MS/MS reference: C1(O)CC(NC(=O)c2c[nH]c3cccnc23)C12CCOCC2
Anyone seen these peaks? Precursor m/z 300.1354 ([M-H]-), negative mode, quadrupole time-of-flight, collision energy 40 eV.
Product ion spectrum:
s (30-100%): 117.0459 [C7H5N2-],186.0678 [C10H8N3O-]
m (5-30%): 226.0995 [C13H12N3O-],256.1097 [C14H14N3O2-],300.1363 [C16H18N3O3-]
w (0-5%): 142.0415 [C8H4N3-],160.0516 [C8H6N3O-],270.1254 [C15H16N3O2-]
